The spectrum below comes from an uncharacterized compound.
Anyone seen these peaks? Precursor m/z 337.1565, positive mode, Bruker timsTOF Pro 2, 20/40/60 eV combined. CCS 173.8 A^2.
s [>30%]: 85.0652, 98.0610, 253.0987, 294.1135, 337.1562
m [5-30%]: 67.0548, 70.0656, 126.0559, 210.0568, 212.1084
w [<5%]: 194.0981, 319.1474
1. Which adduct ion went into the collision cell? [M+H]+
2. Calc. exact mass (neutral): 336.1485
3. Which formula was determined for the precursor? C17H22FN2O4+
4. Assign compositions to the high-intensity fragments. 294.1135 C15H17FNO4+; 253.0987 C12H14FN2O3+; 212.1084 C11H15FNO2+; 210.0568 C10H9FNO3+; 98.0610 C5H8NO+; 85.0652 C5H9O+; 70.0656 C4H8N+; 67.0548 C5H7+
5. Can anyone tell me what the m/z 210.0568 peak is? C10H9FNO3+
6. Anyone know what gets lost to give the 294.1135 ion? C2H5N
7. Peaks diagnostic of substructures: 70.0656 = pyrrolinium (proline/pyrrolidine immonium)
8. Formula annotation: C17H21FN2O4
9. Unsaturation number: 8
10. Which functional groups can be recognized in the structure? amide, lactam, benzene ring, aryl fluoride
11. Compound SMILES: CN1CC(C(=O)Nc2cc(F)ccc2OCC2CCCO2)CC1=O
